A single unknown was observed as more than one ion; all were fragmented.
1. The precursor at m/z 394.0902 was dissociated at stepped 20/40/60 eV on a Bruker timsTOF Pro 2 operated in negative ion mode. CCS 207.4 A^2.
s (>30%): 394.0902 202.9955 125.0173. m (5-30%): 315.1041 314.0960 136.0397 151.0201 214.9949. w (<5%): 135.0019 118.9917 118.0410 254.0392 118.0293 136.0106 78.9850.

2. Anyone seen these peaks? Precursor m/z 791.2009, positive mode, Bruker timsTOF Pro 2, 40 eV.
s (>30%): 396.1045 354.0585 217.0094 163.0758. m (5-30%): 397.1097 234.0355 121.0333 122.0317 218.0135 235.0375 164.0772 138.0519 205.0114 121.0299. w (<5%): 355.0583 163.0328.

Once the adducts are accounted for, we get 395.0975 from 394.0902 as [M-H]-; 395.0968 from 791.2009 as [2M+H]+.
Formula: C17H21N3O4S2
Fragments: from the [M-H]- precursor, 315.1041 C16H17N3O2S-; 314.0960 C16H16N3O2S-; 202.9955 C6H7N2O2S2-; 136.0397 C7H6NO2-; 125.0173 C5H5N2S-
Smiles: C1c2sc(NS(C)(=O)=O)nc2CCN1C(=O)c1ccccc1OC(C)C
